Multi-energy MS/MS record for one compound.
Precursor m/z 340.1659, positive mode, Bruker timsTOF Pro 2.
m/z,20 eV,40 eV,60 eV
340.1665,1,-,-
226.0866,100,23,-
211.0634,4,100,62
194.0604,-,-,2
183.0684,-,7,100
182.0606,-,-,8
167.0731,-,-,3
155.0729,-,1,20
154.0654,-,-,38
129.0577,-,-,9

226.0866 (C14H12NO2+) is most intense at low collision energy but is overtaken by 183.0684 (C12H9NO+) at high collision energy.
adduct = [M+H]+
fragments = 226.0866 C14H12NO2+, 211.0634 C13H9NO2+, 183.0684 C12H9NO+, 155.0729 C11H9N+, 154.0654 C11H8N+
formula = C19H21N3O3
smiles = COc1ccccc1Nc1ccccc1C(=O)NC1CCN(C)C1=O
